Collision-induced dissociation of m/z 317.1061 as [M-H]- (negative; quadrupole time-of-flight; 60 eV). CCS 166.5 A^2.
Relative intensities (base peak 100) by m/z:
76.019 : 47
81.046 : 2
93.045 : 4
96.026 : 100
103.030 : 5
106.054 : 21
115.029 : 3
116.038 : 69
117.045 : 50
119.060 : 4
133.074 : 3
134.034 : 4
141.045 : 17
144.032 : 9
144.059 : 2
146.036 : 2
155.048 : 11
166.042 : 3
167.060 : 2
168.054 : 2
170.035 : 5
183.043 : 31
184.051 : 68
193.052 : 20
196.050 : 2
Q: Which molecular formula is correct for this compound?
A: C15H15FN4O3
Q: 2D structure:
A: O=C(O)c1cn[nH]c1C1CCCCN1C(=O)c1ccncc1F
